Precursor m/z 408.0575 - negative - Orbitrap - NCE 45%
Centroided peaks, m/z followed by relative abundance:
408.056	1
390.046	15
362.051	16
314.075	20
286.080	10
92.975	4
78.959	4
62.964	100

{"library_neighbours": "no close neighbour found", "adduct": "[M-H]-", "neutral_mass": "409.0651", "formula": "C14H15F3N3O6P", "rdbe": "8", "class": "Organoheterocyclic compounds > Diazanaphthalenes > Benzodiazines", "smiles": "O=c1[nH]c2cc(C(F)(F)F)c(N3CCOCC3)cc2n(CP(=O)(O)O)c1=O", "name": "Fanapanel"}
